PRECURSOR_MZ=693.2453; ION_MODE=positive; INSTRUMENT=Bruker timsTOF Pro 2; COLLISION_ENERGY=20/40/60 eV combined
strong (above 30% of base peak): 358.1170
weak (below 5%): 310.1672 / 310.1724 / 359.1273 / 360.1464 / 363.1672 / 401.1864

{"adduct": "[2M+Na]+", "formula": "C19H17N3O3"}
